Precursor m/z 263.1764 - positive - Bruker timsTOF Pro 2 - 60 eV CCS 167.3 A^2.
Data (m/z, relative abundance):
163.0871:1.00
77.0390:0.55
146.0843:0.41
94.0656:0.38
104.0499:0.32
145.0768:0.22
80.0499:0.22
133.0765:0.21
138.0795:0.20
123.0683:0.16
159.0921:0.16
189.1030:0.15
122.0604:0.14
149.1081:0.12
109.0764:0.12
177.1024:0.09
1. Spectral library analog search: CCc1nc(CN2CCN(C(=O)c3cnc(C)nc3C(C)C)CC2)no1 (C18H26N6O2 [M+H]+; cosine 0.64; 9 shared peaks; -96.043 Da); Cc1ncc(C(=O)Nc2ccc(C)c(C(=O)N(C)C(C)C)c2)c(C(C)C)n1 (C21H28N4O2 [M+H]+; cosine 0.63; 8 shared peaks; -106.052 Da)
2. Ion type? [M+H]+
3. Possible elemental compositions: C8H22N8S (+1.2 ppm), C15H22N2O2 (+3.8 ppm), C8H19FN8O (+9.7 ppm); 8 CHNOPSFCl formulas within 10 ppm
4. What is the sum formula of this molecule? C15H22N2O2
5. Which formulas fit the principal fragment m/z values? 163.0871 C9H11N2O+, 146.0843 C9H10N2+, 104.0499 C7H6N+, 94.0656 C6H8N+, 77.0390 C6H5+
6. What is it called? [2-(2-cyclopropyl-6-methylmorpholin-4-yl)-6-methylpyridin-4-yl]methanol
7. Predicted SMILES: Cc1cc(CO)cc(N2CC(C)OC(C3CC3)C2)n1
